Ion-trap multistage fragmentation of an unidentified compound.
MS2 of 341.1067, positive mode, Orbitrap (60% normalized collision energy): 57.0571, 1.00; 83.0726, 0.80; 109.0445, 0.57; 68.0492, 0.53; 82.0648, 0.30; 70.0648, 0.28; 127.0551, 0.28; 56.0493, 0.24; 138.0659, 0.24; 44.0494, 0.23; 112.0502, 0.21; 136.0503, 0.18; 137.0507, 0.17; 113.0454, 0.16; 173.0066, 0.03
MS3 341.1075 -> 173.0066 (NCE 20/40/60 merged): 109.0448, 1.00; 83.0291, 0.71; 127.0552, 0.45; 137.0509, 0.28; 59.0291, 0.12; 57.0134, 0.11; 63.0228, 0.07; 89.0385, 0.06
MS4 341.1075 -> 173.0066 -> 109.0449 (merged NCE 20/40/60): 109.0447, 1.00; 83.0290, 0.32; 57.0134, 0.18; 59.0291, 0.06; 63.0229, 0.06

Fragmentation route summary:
C14H18FN4O3S+ -(C7H12N4O)-> C7H6FO2S+ -(O2S)-> C7H6F+
{"adduct": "[M+H]+", "formula": "C14H17FN4O3S", "smiles": "C1CCC(c2n[nH]c(=O)[nH]2)CN1S(=O)(=O)c1cc(C)cc(F)c1", "name": "5-[1-(3-fluoro-5-methylbenzenesulfonyl)piperidin-3-yl]-2,3-dihydro-1H-1,2,4-triazol-3-one"}
